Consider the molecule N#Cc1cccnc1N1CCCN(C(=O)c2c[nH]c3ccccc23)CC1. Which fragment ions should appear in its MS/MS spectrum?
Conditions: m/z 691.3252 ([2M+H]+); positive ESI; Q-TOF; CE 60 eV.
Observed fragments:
203.1295;999[C11H15N4+] 144.0448;504[C9H6NO+] 160.0886;64[C9H10N3+] 146.0711;22[C8H8N3+]
CCS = 247.6
